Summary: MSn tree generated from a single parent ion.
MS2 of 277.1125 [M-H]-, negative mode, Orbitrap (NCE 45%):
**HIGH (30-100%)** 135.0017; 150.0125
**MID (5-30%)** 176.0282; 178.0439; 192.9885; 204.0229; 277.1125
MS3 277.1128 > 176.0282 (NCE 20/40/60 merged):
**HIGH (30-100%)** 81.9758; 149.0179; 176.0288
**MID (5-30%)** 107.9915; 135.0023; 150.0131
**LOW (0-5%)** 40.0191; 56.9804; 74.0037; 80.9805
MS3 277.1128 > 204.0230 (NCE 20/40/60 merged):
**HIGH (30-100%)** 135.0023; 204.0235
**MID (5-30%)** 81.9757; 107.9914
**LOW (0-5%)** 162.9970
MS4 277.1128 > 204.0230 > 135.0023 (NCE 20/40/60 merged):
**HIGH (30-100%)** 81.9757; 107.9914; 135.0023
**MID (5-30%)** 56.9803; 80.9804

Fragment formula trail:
C13H17N4OS- -(C5H11NO)-> C8H6N3S-
C13H17N4OS- -(C4H11N)-> C9H6N3OS- -(C3H3NO)-> C6H3N2S-
Question: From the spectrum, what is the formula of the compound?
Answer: C13H18N4OS
Question: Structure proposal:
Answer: CC(Nc1ncnc2ccsc12)C(=O)NC(C)(C)C
